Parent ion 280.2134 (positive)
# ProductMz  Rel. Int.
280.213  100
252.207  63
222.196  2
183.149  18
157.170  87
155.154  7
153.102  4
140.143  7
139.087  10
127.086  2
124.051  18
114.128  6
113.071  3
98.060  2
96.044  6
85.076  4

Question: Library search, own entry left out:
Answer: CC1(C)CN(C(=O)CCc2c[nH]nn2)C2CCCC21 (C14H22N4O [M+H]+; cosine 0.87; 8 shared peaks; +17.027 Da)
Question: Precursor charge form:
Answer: [M+H]+
Question: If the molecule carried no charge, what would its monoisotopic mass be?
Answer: 279.2059
Question: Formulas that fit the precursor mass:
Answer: C14H25N5O (+0.8 ppm), C11H26FN5O2 (-3.3 ppm)
Question: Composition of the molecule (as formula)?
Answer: C14H25N5O
Question: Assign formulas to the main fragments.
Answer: 183.149 C10H19N2O+, 157.170 C9H21N2+, 124.051 C5H6N3O+
Question: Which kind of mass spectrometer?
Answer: Orbitrap ID-X
Question: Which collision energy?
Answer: 20% (normalized)
